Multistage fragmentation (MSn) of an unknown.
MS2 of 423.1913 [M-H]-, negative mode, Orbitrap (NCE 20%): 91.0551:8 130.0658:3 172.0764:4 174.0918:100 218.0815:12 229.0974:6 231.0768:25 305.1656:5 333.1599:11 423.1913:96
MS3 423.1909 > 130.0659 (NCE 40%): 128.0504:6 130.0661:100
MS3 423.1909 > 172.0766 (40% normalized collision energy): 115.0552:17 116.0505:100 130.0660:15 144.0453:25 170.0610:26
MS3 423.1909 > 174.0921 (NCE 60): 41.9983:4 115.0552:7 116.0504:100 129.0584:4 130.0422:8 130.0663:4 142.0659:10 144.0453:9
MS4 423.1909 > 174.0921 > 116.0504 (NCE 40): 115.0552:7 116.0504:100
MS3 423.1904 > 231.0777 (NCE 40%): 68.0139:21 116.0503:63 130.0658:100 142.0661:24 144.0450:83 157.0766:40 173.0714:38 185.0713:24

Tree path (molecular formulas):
C24H27N2O5- -(C15H19NO5)-> C9H8N-
C24H27N2O5- -(C13H17NO4)-> C11H10NO-
C24H27N2O5- -(C13H15NO4)-> C11H12NO- -(C3H6O)-> C8H6N-
C24H27N2O5- -(C12H16O2)-> C12H11N2O3-
- what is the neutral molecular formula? C24H28N2O5
- Compound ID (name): benazepril
- Annotated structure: CCOC(=O)C(CCc1ccccc1)NC1CCc2ccccc2N(CC(=O)O)C1=O
